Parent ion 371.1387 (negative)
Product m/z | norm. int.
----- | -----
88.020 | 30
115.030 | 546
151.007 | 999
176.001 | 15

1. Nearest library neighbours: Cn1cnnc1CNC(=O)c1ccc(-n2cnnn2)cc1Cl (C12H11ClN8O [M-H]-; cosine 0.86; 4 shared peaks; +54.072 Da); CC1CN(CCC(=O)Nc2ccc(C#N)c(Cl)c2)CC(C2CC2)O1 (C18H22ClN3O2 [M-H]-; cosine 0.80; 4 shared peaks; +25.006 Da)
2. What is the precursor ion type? [M-H]-
3. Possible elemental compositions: C18H21ClN6O (-1.5 ppm), C15H27ClF2N2O2S (+2.7 ppm), C14H30FN2O2PS2 (-2.8 ppm); 94 CHNOPSFCl formulas within 10 ppm
4. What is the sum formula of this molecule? C18H21ClN6O
5. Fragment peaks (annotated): 151.007 C7H4ClN2-, 115.030 C7H3N2-
6. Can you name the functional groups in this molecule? amide; benzene ring; piperidine; pyrazole; aryl chloride
7. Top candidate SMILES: Cc1cc(N2CCCC(NC(=O)c3n[nH]c4ccc(Cl)cc34)C2)n(C)n1
8. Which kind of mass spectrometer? Bruker timsTOF Pro 2
9. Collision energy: 60 eV
10. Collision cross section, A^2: 196.4
